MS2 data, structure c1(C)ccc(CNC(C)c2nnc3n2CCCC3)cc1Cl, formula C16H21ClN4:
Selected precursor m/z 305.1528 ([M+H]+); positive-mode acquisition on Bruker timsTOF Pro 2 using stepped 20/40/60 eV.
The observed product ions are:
intense: 124.0873
moderate: 82.0405 139.0312 182.0734
faint: 83.0482 96.0563 103.0546 305.1533
